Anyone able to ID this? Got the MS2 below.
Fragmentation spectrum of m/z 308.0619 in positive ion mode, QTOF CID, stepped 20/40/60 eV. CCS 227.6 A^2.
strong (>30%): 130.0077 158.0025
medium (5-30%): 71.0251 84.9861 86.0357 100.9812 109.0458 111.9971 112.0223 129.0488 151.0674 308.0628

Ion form [M+H]+; neutral M computed as 308.0619 - 1.0073 = 307.0546.
Elemental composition C12H10FN5O2S (+2.3 ppm, RDBE 10), picked from 60 formulas within 10 ppm.
Fragments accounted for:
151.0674 C8H8FN2+, loss of C4H3N3O2S
109.0458 C7H6F+, loss of C5H5N5O2S; fluorobenzyl
100.9812 C2HN2OS+, loss of C10H10FN3O
86.0357 C2H4N3O+, loss of C10H7FN2OS
84.9861 C2HN2S+, loss of C10H10FN3O2
71.0251 C2H3N2O+, loss of C10H8FN3OS
For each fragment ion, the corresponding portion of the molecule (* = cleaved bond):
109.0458 *c1ccc(F)c(C)c1
86.0357 *c1nnc(O)[nH]1
71.0251 *c1noc(*)n1
Candidate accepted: Cc1cc(-c2noc(CSc3nnc(O)[nH]3)n2)ccc1F, C12H10FN5O2S.
